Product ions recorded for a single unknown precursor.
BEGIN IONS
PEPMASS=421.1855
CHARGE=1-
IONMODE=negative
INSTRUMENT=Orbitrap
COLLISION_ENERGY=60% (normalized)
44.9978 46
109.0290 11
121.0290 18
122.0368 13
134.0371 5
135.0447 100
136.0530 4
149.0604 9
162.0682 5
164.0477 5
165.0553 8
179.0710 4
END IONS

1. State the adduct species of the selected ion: [M+HCOO]-
2. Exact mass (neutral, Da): 376.1886
3. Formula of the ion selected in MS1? C22H29O8-
4. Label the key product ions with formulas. 135.0447 C8H7O2-; 122.0368 C7H6O2-; 121.0290 C7H5O2-
5. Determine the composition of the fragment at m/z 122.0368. C7H6O2-
6. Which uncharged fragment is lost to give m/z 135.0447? C14H22O6
7. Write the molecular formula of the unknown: C21H28O6
8. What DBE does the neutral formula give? 8
9. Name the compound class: Phenylpropanoids and polyketides > Diarylheptanoids > Linear diarylheptanoids
10. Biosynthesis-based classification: Shikimates and Phenylpropanoids; Diarylheptanoids
11. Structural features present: phenol; alcohol; methoxy; benzene ring
12. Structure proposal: COc1cc(CCC(O)CC(O)CCc2ccc(O)c(OC)c2)ccc1O
13. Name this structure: 1,7-bis(4-hydroxy-3-methoxyphenyl)heptane-3,5-diol
